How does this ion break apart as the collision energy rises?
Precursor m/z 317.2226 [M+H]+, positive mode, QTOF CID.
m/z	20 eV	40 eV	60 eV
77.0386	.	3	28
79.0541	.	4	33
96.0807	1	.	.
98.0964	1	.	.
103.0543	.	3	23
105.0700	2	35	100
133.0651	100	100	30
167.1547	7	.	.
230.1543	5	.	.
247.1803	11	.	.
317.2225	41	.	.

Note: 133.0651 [C9H9O+] is the top peak at low CE, replaced by 105.0700 [C8H9+] once the energy is high.
Question: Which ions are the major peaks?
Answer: 247.1803 C15H23N2O+; 133.0651 C9H9O+; 105.0700 C8H9+; 103.0543 C8H7+; 79.0541 C6H7+; 77.0386 C6H5+
Question: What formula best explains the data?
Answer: C19H28N2O2
Question: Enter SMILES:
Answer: Cc1ccc(C(=O)N2CCCC(CNC(=O)C(C)C)C2)c(C)c1
